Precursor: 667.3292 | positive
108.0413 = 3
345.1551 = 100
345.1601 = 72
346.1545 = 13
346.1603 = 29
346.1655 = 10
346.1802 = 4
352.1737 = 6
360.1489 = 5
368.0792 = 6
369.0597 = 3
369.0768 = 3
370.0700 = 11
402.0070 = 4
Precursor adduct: [2M+Na]+
Neutral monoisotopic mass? 322.1693
Molecular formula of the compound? C17H23FN2O3
Degree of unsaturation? 7
Translate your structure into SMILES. COC1(C)CC(NC(=O)c2cc(NC(C)=O)ccc2F)C1(C)C
Instrument: Bruker timsTOF Pro 2
Energy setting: 40 eV
Collision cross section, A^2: 253.5
